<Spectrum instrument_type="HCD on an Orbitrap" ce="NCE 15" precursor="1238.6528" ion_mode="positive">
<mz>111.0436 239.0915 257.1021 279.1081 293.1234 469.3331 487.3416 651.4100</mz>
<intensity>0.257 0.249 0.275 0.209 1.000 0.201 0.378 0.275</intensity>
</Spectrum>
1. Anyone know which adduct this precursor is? [M+NH4]+
2. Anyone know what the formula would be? C59H96O26
3. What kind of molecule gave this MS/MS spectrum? Lipids and lipid-like molecules > Prenol lipids > Terpene glycosides
4. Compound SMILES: CC1OC(OC2C(O)COC(OC3C(C)OC(OC4C(OC(=O)C56CCC(C)(C)CC5C5=CCC7C8(C)CC(O)C(OC9OC(C)C(O)C(O)C9O)C(C)(CO)C8CCC7(C)C5(C)CC6O)OC(C)C(O)C4O)C(O)C3O)C2O)C(O)C(O)C1O
